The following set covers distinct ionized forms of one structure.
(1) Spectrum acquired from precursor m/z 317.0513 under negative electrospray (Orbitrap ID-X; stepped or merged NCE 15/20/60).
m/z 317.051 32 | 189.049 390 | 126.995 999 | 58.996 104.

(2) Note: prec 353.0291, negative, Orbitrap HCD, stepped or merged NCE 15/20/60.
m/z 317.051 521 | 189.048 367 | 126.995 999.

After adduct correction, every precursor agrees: 318.0586 from 317.0513 as [M-H]-; 318.0597 from 353.0291 as [M+Cl]-.
FORMULA	C16H15ClN2OS
FRAGMENTS	from the [M+Cl]- precursor, 317.051 C16H14ClN2OS-; 126.995 C6H4ClO-
SMILES	Clc1ccc(OCCSCc2nc3ccccc3[nH]2)cc1
